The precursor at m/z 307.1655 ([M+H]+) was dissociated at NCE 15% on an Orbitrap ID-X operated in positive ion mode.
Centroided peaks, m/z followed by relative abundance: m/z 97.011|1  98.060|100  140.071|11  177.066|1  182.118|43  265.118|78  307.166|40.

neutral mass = 306.1580
formula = C16H22N2O4
neutral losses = C3H6 (propene) to 265.118
groups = amide, lactam, methoxy, benzene ring
smiles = COc1cc(NC(=O)C2CCCC(=O)N2)ccc1OC(C)C
